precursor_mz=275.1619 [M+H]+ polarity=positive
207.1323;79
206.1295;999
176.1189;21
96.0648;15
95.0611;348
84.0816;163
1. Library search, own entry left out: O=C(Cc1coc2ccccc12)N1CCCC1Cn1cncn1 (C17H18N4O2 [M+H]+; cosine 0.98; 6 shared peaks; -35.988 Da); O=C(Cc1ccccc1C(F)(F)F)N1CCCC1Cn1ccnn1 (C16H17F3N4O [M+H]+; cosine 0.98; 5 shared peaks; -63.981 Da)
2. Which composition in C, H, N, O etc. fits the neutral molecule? C13H18N6O
3. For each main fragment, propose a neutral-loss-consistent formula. 206.1295 C11H16N3O+; 95.0611 C5H7N2+; 84.0816 C5H10N+
4. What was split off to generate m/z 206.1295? C2H3N3
5. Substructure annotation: amide; pyrrolidine; pyrazole
6. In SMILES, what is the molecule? Cn1cc(CC(=O)N2CCCC2Cn2ccnn2)cn1
7. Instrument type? Bruker timsTOF Pro 2
8. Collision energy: 20/40/60 eV combined
9. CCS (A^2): 229.7
